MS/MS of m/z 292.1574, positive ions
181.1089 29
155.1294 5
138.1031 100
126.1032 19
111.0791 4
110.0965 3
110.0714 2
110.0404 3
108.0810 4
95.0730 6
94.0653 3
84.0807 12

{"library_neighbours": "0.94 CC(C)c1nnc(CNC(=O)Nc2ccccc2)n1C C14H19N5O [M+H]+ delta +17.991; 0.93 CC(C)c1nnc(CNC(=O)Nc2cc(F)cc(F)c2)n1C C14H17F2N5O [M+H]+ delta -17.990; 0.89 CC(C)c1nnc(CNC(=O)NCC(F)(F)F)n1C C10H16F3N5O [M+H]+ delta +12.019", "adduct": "[M+H]+", "candidate_formulas": "C14H18FN5O (+2.0 ppm), C8H20F3N5O3 (-5.8 ppm), C11H22FN5OS (-9.6 ppm); 16 CHNOPSFCl formulas within 10 ppm", "formula": "C14H18FN5O", "precursor_ion": "C14H19FN5O+", "fragments": "181.1089 C8H13N4O+, 155.1294 C7H15N4+, 138.1031 C7H12N3+, 126.1032 C6H12N3+, 94.0653 C6H8N+", "name": "1-(2-fluorophenyl)-3-{[4-methyl-5-(propan-2-yl)-4H-1,2,4-triazol-3-yl]methyl}urea", "smiles": "CC(C)c1nnc(CNC(=O)Nc2ccccc2F)n1C", "instrument": "Bruker timsTOF Pro 2", "collision_energy": "40 eV", "ccs": "170.1"}
